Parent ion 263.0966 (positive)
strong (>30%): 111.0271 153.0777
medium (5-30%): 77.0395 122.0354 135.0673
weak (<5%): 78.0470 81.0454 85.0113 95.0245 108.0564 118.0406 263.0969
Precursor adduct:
[M+H]+
Formulas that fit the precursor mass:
C12H14N4OS (+1.9 ppm), C11H16ClFN2O2 (+3.4 ppm), C6H16F2N4O3S (-6.8 ppm), C14H15ClN2O (+7.8 ppm); 23 CHNOPSFCl formulas within 10 ppm
Determine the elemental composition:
C12H14N4OS
Assign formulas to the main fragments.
153.0777 C6H9N4O+, 135.0673 C6H7N4+, 122.0354 C5H4N3O+, 111.0271 C6H7S+, 108.0564 C5H6N3+
Connectivity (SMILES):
CC(c1cccs1)N(C)C(=O)c1cncnc1N
What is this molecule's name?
4-amino-N-methyl-N-[1-(thiophen-2-yl)ethyl]pyrimidine-5-carboxamide
Which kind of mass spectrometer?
Bruker timsTOF Pro 2
Which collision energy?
20/40/60 eV combined
